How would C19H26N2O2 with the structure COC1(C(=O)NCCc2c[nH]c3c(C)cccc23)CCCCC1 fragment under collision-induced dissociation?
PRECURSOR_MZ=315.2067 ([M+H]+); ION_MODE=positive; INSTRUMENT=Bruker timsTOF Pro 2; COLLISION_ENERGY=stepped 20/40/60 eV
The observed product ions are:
79.055 4 C6H7+
81.071 11 C6H9+
109.066 11 C7H9O+
113.097 7 C7H13O+
143.074 37 C10H9N+
157.089 3 C11H11N+
158.097 100 C11H12N+
175.124 3 C11H15N2+
201.103 15 C12H13N2O+
238.160 8
255.186 4 C17H23N2+
266.155 9 C18H20NO+
283.182 32 C18H23N2O+
CCS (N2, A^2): 171.9
